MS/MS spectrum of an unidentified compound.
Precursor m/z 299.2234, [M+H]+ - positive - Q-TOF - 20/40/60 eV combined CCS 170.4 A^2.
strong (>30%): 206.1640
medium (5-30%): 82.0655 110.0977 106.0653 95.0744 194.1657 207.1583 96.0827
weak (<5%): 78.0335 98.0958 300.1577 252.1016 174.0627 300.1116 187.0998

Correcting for [M+H]+, the parent compound comes out at 299.2234 - 1.0073 = 298.2161 Da.
Exam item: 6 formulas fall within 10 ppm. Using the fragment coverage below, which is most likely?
C18H26N4 +1.3 ppm, 89%
C15H27FN4O -2.6 ppm, 89%
C8H24F2N10 +2.6 ppm, 58%
C17H31ClN2 -4.9 ppm, 28%
C12H28F2N4O2 -6.4 ppm, 6%
Candidate C18H26N4 preferred (+1.3 ppm, RDBE 8); candidates such as C15H27FN4O achieve the same coverage only with more heteroatom kinds.
Fragment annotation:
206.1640 C12H20N3+, loss of C6H7N
194.1657 C11H20N3+, loss of C7H7N
110.0977 C7H12N+, loss of C11H15N3
106.0653 C7H8N+, loss of C11H19N3
98.0958 C6H12N+, loss of C12H15N3
96.0827 C6H10N+, loss of C12H17N3
95.0744 C6H9N+, loss of C12H18N3
82.0655 C5H8N+, loss of C13H19N3
78.0335 C5H4N+, loss of C13H23N3
Candidate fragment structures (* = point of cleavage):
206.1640 *CN1CCCCC1Cn1nc(C)cc1C
194.1657 *N1CCCCC1Cn1nc(C)cc1C
106.0653 *CCc1ccncc1
82.0655 *C1CCCCN1*
What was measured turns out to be C(C1CCCCN1CCc1ccncc1)n1nc(C)cc1C, i.e. C18H26N4.
